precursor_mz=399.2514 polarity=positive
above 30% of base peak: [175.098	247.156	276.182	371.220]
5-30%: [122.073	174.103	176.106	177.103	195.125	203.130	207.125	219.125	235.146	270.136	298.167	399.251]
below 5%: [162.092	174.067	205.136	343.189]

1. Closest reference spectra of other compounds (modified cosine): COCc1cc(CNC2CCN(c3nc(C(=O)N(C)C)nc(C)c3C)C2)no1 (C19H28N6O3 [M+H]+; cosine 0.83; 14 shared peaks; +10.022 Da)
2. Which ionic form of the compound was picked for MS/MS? [M+H]+
3. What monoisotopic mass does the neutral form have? 398.2430
4. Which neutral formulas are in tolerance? C13H32ClFN10O (+2.0 ppm), C21H30N6O2 (+2.8 ppm), C21H32F6 (+8.3 ppm), C19H36F2O6 (-9.7 ppm); 55 CHNOPSFCl formulas within 10 ppm
5. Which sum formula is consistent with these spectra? C21H30N6O2
6. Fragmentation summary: 371.220 C19H27N6O2+, 276.182 C14H22N5O+, 247.156 C13H19N4O+
7. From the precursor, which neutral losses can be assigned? C2H4 (ethylene) to 371.220
8. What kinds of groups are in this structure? amide, secondary amine, pyrrolidine, pyrimidine
9. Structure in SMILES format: Cc1nc(C(=O)N(C)C)nc(N2CCC(NCc3cc(C4CCC4)on3)C2)c1C
10. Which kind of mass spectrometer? Bruker timsTOF Pro 2
11. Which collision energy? 40 eV
12. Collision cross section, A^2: 198.1
